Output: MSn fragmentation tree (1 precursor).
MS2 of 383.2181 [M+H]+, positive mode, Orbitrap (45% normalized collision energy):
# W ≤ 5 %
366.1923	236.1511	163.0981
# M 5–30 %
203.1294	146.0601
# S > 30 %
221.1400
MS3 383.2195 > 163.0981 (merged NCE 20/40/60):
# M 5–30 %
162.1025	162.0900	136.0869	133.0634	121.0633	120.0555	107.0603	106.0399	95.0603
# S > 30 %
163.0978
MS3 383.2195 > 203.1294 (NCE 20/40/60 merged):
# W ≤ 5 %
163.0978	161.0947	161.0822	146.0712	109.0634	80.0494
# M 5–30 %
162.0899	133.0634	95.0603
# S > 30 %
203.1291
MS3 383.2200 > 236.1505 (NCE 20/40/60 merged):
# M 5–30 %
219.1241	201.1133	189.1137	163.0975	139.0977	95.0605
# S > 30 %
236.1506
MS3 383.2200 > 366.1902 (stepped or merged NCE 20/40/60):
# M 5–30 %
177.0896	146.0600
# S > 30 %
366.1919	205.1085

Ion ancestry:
C20H27N6O2+ -(C12H16N2O2)-> C8H11N4+
C20H27N6O2+ -(C9H12N2O2)-> C11H15N4+
C20H27N6O2+ -(C9H9NO)-> C11H18N5O+
C20H27N6O2+ -(H3N)-> C20H24N5O2+
formula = C20H26N6O2
smiles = COc1ccc(CNCC2CC(O)CN2c2cc(N(C)C)ncn2)cc1C#N
